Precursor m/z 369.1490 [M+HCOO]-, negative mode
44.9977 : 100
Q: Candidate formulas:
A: C16H24N2O3S (+0.1 ppm), C14H18F2N6O (-0.7 ppm), C15H26ClFO4 (+1.3 ppm), C9H18F6N6 (+3.3 ppm), C14H29O4PS (-5.0 ppm); 21 CHNOPSFCl formulas within 5 ppm
Q: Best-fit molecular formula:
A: C16H24N2O3S
Q: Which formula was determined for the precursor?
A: C17H25N2O5S-
Q: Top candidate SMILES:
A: CN(c1ccc(C(=O)NC2CCCCCC2)cc1)S(C)(=O)=O
Q: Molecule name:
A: N-cycloheptyl-4-[methyl(methylsulfonyl)amino]benzamide
Q: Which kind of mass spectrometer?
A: Orbitrap ID-X
Q: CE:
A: 60% (normalized)
